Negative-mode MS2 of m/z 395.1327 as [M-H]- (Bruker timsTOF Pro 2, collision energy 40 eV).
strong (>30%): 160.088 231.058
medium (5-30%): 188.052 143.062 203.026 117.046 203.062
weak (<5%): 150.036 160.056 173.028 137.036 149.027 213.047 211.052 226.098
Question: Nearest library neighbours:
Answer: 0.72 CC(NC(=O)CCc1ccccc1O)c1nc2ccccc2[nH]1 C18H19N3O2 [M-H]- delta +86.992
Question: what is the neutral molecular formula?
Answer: C21H18F2N4O2
Question: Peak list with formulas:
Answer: 231.058 C12H8FN2O2-, 188.052 C11H7FNO-, 160.088 C9H10N3-, 143.062 C9H7N2-, 117.046 C7H5N2-
Question: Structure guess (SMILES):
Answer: c1(C(C)NC(=O)CCc2ncc(-c3c(F)cccc3F)o2)nc2ccccc2[nH]1
